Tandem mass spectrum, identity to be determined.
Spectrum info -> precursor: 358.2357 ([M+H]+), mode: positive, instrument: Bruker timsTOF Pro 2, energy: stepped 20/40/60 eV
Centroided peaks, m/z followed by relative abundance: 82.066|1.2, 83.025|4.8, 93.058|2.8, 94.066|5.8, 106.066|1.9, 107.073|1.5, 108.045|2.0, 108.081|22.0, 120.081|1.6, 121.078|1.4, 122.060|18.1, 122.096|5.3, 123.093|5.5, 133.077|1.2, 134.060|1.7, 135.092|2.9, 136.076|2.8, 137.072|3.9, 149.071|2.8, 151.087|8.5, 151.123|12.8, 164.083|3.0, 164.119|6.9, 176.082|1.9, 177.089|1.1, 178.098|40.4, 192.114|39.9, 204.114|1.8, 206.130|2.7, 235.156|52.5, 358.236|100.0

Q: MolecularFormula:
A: C18H27N7O
Q: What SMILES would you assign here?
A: n1nc(CN2CC3CN(C)CCC3(c3nc(C)no3)C2)n(C2CC2)c1C
